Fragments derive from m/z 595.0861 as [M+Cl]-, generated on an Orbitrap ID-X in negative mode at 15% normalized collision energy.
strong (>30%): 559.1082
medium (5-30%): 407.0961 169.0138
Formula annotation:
C26H24O14
Assign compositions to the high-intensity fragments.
559.1082 C26H23O14-; 169.0138 C7H5O5-
What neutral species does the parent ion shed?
ClH (hydrogen chloride) to 559.1082
What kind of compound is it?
Organic oxygen compounds > Organooxygen compounds > Carbohydrates and carbohydrate conjugates
Propose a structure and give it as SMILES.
O=C(OC1C(c2c(O)cc(O)c(C(=O)c3ccc(O)cc3)c2O)OC(CO)C(O)C1O)c1cc(O)c(O)c(O)c1
